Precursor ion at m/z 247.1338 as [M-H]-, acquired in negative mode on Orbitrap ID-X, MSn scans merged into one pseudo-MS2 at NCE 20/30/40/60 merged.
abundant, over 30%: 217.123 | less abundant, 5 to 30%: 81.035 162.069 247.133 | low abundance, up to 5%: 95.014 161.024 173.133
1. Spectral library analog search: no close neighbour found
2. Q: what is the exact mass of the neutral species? 248.1412
3. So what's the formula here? C15H20O3
4. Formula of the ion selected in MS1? C15H19O3-
5. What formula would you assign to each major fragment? 217.123 C14H17O2-, 162.069 C10H10O2-, 81.035 C5H5O-
6. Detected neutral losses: CH2O (formaldehyde) to 217.123
7. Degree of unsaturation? 6
8. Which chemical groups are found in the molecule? phenol, alcohol, benzene ring
9. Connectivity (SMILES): CC=CCCc1cc(O)c2c(c1)OC(C)C2CO
